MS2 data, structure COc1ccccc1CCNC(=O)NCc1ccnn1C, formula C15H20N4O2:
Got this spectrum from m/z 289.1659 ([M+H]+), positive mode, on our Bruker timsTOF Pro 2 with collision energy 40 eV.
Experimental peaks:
# s > 30 %
95.0606, 135.0809, 138.0664
# m 5–30 %
79.0545, 83.0607, 103.0544, 105.0701, 120.0575
# w ≤ 5 %
77.0387
CCS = 169.2
